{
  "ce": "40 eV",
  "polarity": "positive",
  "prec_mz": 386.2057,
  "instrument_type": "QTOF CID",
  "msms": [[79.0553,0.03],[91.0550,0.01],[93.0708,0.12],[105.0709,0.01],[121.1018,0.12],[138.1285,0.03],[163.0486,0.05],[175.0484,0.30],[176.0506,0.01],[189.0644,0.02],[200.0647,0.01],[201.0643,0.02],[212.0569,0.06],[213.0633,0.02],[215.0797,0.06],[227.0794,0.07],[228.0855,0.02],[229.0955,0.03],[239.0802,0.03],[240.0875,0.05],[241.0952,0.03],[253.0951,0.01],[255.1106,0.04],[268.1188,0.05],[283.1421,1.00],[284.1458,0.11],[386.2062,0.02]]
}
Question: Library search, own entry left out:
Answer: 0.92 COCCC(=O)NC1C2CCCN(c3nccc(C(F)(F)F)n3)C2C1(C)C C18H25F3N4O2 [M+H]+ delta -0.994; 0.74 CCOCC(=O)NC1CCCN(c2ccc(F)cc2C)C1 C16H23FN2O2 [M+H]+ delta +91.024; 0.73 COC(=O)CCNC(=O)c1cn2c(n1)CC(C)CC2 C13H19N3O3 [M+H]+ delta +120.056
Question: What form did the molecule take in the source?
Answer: [M+H]+
Question: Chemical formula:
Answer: C19H26F3N3O2
Question: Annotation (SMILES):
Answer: COCCC(=O)NC1C2CCCN(c3ccc(C(F)(F)F)cn3)C2C1(C)C
